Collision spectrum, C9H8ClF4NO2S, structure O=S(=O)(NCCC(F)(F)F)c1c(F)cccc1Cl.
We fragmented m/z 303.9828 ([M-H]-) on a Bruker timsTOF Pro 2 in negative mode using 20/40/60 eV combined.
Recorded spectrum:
Big peaks (above 30% of base peak): m/z 187.958 [C6H3ClNO2S-] / 303.984 [C9H7ClF4NO2S-] / 200.009
Mid-size peaks (5-30%): m/z 283.977 [C9H6ClF3NO2S-] / 110.022 [C3H3F3N-] / 150.012 / 128.991 [C6H3ClF-] / 180.002 / 90.016 [C3H2F2N-] / 220.014
Small peaks (below 5%): m/z 268.005 [C9H6F4NO2S-] / 77.965 [NO2S-]
